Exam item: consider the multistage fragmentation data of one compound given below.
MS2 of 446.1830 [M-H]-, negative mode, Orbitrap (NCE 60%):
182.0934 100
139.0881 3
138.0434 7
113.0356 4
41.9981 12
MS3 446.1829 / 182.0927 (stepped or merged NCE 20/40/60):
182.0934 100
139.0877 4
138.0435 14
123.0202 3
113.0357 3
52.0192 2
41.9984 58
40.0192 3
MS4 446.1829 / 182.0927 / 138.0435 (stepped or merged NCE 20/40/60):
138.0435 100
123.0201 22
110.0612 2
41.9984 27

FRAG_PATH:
C24H24N5O4-, minus C16H12N2O2 gives C8H12N3O2-, minus C2H6N gives C6H6N2O2-
FORMULA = C24H25N5O4
SMILES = C1CN(C(=O)c2cccc(NC(=O)N3CCC4(CC3)NC(=O)N(C)C4=O)c2)c2ccccc21
